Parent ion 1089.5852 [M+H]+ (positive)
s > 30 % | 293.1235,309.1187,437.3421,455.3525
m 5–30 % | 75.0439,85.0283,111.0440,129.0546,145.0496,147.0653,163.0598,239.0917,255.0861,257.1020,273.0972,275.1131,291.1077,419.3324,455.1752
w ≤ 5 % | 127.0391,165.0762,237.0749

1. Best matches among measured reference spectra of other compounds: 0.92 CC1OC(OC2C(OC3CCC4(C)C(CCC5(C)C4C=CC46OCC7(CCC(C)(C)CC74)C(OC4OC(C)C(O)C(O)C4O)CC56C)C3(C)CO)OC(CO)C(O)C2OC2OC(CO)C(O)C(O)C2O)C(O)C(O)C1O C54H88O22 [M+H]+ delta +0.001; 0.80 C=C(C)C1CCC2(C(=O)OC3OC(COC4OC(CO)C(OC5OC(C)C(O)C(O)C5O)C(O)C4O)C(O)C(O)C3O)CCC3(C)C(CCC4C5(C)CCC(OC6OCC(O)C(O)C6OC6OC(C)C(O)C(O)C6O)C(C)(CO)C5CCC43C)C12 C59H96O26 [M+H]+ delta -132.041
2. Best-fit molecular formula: C54H88O22
3. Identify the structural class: Prenol lipids / Terpene glycosides
4. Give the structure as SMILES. CC1OC(OC2C(CO)OC(OC3C(O)C(CO)OC(OC4CCC5(C)C(CCC6(C)C5C=CC57OCC8(CCC(C)(C)CC85)C(O)CC67C)C4(C)CO)C3OC3OC(C)C(O)C(O)C3O)C(O)C2O)C(O)C(O)C1O
5. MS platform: Orbitrap ID-X
6. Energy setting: NCE 15%
